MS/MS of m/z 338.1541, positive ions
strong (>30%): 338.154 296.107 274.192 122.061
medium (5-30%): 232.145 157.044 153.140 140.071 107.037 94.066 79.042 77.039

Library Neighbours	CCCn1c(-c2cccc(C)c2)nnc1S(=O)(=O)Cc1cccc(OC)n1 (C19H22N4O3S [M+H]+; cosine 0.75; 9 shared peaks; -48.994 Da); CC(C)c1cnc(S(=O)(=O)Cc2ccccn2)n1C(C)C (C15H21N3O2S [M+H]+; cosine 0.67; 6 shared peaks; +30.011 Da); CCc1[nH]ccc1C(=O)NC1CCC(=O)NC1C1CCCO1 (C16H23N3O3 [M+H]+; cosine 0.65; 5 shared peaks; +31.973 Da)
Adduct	[M+H]+
Neutral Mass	337.1460
Formula	C16H23N3O3S
Fragments	296.107 C13H18N3O3S+; 157.044 C6H9N2OS+; 153.140 C9H17N2+; 122.061 C7H8NO+; 107.037 C6H5NO+; 94.066 C6H8N+; 79.042 C5H5N+; 77.039 C6H5+
Smiles	O=S(=O)(Cc1cccc(OC)n1)c1ncc(C(C)C)n1C(C)C
Name	2-({[1,5-bis(propan-2-yl)-1H-imidazol-2-yl]sulfonyl}methyl)-6-methoxypyridine
Instrument	Bruker timsTOF Pro 2
Collision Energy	20/40/60 eV combined
Ccs	176.4
